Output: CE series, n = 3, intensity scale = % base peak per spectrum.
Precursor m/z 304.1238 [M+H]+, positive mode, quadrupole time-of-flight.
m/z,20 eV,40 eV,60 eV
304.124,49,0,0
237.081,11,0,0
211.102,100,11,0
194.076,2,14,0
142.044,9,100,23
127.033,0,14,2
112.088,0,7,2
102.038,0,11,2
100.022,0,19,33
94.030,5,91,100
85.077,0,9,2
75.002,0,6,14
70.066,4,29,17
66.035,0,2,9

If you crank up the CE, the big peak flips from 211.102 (C9H15N4S+) to 94.030 (C5H4NO+).
{"fragments": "237.081 C10H13N4OS+; 211.102 C9H15N4S+; 194.076 C9H12N3S+; 142.044 C5H8N3S+; 127.033 C5H7N2S+; 94.030 C5H4NO+; 70.066 C4H8N+", "formula": "C14H17N5OS", "smiles": "O=C(NC1(CNc2nc(C3CC3)ns2)CC1)c1ccc[nH]1"}
